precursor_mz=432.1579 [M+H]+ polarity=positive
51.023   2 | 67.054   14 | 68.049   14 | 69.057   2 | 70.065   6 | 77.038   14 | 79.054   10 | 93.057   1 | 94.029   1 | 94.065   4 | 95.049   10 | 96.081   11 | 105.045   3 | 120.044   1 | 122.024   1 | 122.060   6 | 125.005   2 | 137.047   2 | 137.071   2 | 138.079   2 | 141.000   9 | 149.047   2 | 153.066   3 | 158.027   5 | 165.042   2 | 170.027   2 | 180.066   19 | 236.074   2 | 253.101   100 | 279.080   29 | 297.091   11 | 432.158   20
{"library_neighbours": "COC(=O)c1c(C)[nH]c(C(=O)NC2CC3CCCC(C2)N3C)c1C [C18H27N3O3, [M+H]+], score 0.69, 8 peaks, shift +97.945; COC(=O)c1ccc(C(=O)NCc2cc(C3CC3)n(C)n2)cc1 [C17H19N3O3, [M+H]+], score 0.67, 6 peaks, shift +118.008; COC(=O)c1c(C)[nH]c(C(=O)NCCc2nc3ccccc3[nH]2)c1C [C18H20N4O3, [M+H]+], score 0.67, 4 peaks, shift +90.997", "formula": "C21H25N3O5S", "precursor_ion": "C21H26N3O5S+", "groups": "methoxy, sulfonamide, urea, benzene ring, piperidine, pyrrolidine", "smiles": "c1(NC(=O)N2CC3CC2CC3NS(=O)(=O)c2ccccc2)cc(OC)cc(OC)c1", "instrument": "Orbitrap ID-X, MSn scans merged into one pseudo-MS2", "collision_energy": "stepped or merged NCE 20/30/40/60"}
